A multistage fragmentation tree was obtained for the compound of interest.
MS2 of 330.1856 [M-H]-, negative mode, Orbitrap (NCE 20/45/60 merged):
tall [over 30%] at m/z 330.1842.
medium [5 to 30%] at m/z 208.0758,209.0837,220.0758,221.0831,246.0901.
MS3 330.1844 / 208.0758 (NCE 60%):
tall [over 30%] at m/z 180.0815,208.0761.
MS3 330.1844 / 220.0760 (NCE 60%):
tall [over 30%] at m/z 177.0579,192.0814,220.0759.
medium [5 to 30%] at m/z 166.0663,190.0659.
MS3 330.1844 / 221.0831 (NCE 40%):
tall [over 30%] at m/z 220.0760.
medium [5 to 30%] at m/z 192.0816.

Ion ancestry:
C23H24NO-, minus C9H14 gives C14H10NO-
C23H24NO-, minus C8H14 gives C15H10NO-
C23H24NO-, minus C8H13 gives C15H11NO-
{"formula": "C23H25NO", "class": "Indoles and derivatives / Carbazoles", "smiles": "CC(C)=CCCC1(C)C=Cc2c(c(C)cc3c2[nH]c2ccccc23)O1", "name": "C23H25NO"}
